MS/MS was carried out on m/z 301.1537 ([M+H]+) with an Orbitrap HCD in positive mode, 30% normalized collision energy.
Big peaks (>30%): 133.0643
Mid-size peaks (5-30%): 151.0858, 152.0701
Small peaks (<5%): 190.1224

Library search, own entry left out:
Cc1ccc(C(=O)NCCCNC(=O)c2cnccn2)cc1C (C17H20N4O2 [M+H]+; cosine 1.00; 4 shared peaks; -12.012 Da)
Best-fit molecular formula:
C17H20N2O3
Main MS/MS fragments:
190.1224 C12H16NO+, 152.0701 C8H10NO2+, 151.0858 C8H11N2O+, 133.0643 C9H9O+
Notes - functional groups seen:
amide; benzene ring; furan
Proposed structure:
Cc1ccc(C(=O)NCCCNC(=O)c2ccco2)cc1C
